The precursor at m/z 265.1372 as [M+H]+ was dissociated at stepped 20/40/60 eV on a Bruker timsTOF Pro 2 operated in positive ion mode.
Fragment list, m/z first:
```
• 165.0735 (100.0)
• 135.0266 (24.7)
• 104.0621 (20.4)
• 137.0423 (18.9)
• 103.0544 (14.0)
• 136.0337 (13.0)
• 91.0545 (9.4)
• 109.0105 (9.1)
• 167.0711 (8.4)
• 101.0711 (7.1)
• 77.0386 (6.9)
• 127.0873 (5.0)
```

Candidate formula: C14H20N2OS. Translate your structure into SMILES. CCSc1ccc(C(C)NC(=O)N2CCC2)cc1.
